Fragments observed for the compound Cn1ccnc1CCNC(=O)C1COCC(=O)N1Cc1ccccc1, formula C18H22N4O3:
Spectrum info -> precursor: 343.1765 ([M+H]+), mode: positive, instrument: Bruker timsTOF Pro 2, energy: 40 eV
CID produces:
91.055=100
109.076=37
199.124=11
126.103=6
343.177=5
136.088=3
190.087=3
216.150=3
97.076=2
108.068=2
